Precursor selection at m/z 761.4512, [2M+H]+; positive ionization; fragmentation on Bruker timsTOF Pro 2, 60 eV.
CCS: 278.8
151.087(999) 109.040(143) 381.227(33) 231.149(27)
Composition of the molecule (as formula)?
C22H28N4O2
MS2 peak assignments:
381.227 C22H29N4O2+, 151.087 C8H11N2O+, 109.040 C5H5N2O+
Deduced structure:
O(C)c1ccc2[nH]cc(C3CCN(C(=O)c4cnn(C(C)C)c4C)CC3)c2c1
